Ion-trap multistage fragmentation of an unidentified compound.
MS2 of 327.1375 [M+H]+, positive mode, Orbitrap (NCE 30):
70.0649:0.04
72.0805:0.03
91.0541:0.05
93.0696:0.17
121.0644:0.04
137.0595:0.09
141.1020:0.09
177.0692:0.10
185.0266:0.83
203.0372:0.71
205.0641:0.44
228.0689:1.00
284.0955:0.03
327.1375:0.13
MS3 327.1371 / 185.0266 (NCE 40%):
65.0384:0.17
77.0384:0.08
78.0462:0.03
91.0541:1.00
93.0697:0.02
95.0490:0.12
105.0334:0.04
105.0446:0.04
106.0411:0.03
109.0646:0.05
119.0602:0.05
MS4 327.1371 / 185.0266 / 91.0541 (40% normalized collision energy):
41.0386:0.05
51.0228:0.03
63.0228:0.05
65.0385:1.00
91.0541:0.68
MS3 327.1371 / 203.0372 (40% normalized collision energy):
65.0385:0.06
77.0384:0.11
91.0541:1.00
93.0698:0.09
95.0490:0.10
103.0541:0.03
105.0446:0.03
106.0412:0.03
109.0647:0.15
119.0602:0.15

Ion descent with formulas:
C15H23N2O4S+, minus C7H14N2O gives C8H9O3S+, minus CH2O3S gives C7H7+
Anyone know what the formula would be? C15H22N2O4S. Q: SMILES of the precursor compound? COc1ccc(C)cc1S(=O)(=O)N(C)CC(=O)N1CCCC1.
